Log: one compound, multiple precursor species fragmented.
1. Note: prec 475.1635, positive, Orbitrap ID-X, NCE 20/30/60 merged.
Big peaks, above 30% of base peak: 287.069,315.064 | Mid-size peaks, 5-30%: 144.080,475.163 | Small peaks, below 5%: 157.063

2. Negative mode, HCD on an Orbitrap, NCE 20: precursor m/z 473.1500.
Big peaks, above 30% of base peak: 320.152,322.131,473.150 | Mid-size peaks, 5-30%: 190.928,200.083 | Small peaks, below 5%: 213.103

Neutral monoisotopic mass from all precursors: 474.1562 from 475.1635 as [M+H]+, 474.1573 from 473.1500 as [M-H]-.
formula	C25H23ClN6O2
fragments	from the [M+H]+ precursor, 315.064 C15H12ClN4O2+, 287.069 C14H12ClN4O+, 144.080 C10H10N+
smiles	c1(CCNC(=O)CCCc2nnc3c(=O)n(-c4ccc(Cl)cc4)ccn23)c[nH]c2ccccc12
name	4-[7-(4-CHLOROPHENYL)-8-OXO-7H,8H-[1,2,4]TRIAZOLO[4,3-A]PYRAZIN-3-YL]-N-[2-(1H-INDOL-3-YL)ETHYL]BUTANAMIDE
